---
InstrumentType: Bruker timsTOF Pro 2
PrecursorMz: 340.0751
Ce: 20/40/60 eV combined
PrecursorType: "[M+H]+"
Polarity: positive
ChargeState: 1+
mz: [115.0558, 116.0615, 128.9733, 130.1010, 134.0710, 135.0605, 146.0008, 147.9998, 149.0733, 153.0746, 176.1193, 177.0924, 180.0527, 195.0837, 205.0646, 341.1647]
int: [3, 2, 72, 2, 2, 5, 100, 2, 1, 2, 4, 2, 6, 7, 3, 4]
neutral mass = 339.0674
formula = C16H15ClFNO4
groups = ester, amide, methoxy, benzene ring, furan, aryl fluoride, aryl chloride
smiles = COC(=O)CC(C)(NC(=O)c1ccoc1Cl)c1ccc(F)cc1
